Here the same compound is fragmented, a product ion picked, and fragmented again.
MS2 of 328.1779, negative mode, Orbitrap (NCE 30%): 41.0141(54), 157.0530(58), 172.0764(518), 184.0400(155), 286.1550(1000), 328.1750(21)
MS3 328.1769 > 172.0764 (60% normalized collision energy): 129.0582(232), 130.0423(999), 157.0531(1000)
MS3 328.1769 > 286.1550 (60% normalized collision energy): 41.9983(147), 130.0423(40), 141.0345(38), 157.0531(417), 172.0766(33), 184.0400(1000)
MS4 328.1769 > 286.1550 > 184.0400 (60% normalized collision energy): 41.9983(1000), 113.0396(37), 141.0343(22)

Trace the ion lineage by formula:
C17H22N5O2- -(C6H12N4O)-> C11H10NO-
C17H22N5O2- -(CH2N2)-> C16H20N3O2- -(C5H14N2)-> C11H6NO2-
1. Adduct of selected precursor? [M-H]-
2. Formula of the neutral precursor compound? C17H23N5O2
3. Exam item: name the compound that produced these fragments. H-Arg-4MbetaNA
4. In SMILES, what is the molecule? COc1cc(NC(=O)C(N)CCCN=C(N)N)cc2ccccc12
